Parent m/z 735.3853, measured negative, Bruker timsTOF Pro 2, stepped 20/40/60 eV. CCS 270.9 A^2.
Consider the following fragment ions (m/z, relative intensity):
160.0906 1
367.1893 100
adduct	[2M-H]-
formula	C19H24N6O2
fragments	367.1893 C19H23N6O2-
smiles	CN(C)c1nc2cc(C(=O)NC3CC(Cn4cccn4)CC3O)ccc2[nH]1
